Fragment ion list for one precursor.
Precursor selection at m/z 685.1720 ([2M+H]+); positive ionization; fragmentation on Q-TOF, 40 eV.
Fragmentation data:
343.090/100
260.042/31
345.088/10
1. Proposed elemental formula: C13H18N4O3S2
2. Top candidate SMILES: COC1CC(c2nncn2C)N(S(=O)(=O)c2ccc(C)s2)C1
